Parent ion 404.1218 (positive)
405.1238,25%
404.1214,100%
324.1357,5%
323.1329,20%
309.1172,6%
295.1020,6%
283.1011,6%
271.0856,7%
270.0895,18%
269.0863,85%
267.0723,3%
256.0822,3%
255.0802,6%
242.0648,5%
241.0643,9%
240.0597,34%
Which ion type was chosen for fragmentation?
[M+H]+
Formula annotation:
C18H21N5O2S2
Inferred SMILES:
Cc1sc2nc(-c3cccnc3)nc(N3CCC(S(N)(=O)=O)CC3)c2c1C
Compound:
1-[5,6-dimethyl-2-(pyridin-3-yl)thieno[2,3-d]pyrimidin-4-yl]piperidine-4-sulfonamide
Instrument:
Bruker timsTOF Pro 2
Energy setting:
stepped 20/40/60 eV
CCS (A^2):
196.0
